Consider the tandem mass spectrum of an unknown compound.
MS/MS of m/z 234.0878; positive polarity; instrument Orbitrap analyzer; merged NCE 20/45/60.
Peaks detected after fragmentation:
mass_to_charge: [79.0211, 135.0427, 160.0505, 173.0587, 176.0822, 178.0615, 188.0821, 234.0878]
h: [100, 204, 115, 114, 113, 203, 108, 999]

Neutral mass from [M+H-H2O]+: 234.0878 + 17.0033 = 251.0911 Da.
Entry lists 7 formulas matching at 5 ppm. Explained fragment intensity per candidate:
C11H13N3O4 +1.9 ppm, 90%
C8H14FN3O5 -2.6 ppm, 35%
C9H15F2N3OS +2.8 ppm, 21%
C9H18NO5P -4.7 ppm, 0%
Given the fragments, C11H13N3O4 is the most plausible formula (+1.9 ppm; RDBE 7).
Annotated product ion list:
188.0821 C10H10N3O+, loss of CH2O2
178.0615 C8H8N3O2+, loss of C3H4O
176.0822 C9H10N3O+, loss of C2H2O2
160.0505 C8H6N3O+, loss of C3H6O2
135.0427 C6H5N3O+, loss of C5H7O2
Spectrum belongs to beta-lactamase-IN-1 (C11H13N3O4); structure given as COc1ccc2ncc(=O)n(C(CO)CO)c2n1.
